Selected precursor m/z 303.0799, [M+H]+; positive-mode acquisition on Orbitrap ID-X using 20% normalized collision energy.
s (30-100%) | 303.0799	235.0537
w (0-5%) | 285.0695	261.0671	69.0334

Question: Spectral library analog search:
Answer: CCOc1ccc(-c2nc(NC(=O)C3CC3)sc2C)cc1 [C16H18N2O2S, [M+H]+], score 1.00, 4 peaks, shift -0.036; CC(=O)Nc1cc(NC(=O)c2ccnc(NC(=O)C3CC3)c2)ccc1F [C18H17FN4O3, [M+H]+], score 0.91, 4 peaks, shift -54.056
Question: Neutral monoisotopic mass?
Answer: 302.0725
Question: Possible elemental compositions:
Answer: C15H14N2O3S (+0.4 ppm), C13H16F2N2S2 (+1.1 ppm), C14H16ClFO4 (+1.7 ppm), C10H9F3N6O2 (-4.3 ppm); 29 CHNOPSFCl formulas within 5 ppm
Question: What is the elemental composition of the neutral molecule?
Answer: C15H14N2O3S
Question: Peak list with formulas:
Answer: 235.0537 C11H11N2O2S+
Question: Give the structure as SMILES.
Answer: O=C(Nc1nc(-c2ccc3c(c2)OCCO3)cs1)C1CC1
